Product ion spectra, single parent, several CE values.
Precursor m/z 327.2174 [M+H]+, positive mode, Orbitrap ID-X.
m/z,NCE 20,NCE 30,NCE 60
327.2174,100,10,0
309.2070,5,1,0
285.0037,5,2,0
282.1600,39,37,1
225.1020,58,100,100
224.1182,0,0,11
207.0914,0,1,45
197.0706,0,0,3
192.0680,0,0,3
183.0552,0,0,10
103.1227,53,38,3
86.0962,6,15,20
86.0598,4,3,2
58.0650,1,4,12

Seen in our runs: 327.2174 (C19H27N4O+) tops the low-energy scan, 225.1020 (C14H13N2O+) tops the high-energy scan.
Peak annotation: 282.1600 C17H20N3O+, 225.1020 C14H13N2O+, 224.1182 C14H14N3+, 207.0914 C14H11N2+, 183.0552 C11H7N2O+, 103.1227 C5H15N2+, 86.0962 C5H12N+, 58.0650 C3H8N+
What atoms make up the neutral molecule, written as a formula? C19H26N4O
In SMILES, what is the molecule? CN(C)CCCNC(=O)c1ccccc1-c1n[nH]c2c1CCCC2
